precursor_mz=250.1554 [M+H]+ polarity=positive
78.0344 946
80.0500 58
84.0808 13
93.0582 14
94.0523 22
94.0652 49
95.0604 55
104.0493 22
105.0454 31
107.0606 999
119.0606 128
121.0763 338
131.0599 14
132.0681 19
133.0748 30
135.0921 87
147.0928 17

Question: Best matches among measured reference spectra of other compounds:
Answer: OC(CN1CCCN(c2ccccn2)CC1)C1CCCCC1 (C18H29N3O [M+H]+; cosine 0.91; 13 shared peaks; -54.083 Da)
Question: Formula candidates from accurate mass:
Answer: C13H19N3O2 (+1.6 ppm), C10H20FN3O3 (-3.0 ppm), C8H20ClN7 (+5.0 ppm), C12H24ClNO2 (-5.8 ppm); 5 CHNOPSFCl formulas within 10 ppm
Question: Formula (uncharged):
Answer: C13H19N3O2
Question: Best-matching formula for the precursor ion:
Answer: C13H20N3O2+
Question: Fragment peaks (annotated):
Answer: 121.0763 C7H9N2+, 107.0606 C6H7N2+, 78.0344 C5H4N+
Question: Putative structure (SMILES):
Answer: CC(O)C(=O)N1CCCN(c2ccccn2)CC1
Question: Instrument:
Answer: Bruker timsTOF Pro 2
Question: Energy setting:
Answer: 60 eV
Question: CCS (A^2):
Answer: 149.7
